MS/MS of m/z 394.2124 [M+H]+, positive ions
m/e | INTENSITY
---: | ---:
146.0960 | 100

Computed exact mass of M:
393.2052
Candidate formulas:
C23H27N3O3 (-0.3 ppm), C13H25F2N9O3 (+0.7 ppm), C17H32ClF4NO2 (-1.6 ppm), C21H32NO4P (-4.5 ppm); 32 CHNOPSFCl formulas within 5 ppm
Which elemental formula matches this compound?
C23H27N3O3
Parent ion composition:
C23H28N3O3+
Connectivity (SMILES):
CC(C(=O)NCc1ccc(C(=O)N2CCOCC2)cc1)N1CCc2ccccc21
MS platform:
Orbitrap ID-X
Energy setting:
NCE 30
